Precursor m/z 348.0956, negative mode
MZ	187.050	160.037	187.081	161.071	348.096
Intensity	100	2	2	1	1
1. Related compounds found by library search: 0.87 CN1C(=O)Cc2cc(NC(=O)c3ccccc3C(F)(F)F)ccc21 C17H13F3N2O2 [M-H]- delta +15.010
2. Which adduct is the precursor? [M-H]-
3. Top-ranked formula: C17H14F3N3O2
4. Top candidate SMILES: Cc1cc(C)n(CC(=O)Nc2ccccc2C(F)(F)F)c(=O)c1C#N
5. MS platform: Orbitrap ID-X
6. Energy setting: NCE 20%
